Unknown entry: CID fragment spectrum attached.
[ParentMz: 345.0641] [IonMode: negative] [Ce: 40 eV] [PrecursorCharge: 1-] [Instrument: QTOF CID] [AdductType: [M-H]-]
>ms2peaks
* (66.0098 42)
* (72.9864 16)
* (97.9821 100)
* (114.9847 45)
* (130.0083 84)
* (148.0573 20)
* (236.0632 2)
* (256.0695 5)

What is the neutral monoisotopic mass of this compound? 346.0711. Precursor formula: C13H12F3N4O2S-. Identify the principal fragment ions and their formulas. 148.0573 C9H7FN-, 130.0083 C3H4N3OS-, 97.9821 C2N3S-. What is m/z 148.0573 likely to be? C9H7FN-. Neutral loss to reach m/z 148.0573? C4H5F2N3O2S. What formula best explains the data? C13H13F3N4O2S. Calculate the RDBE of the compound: 8. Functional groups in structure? methoxy; urea; benzene ring; trifluoromethyl. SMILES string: COc1nnc(NC(=O)NCc2ccccc2CC(F)(F)F)s1.
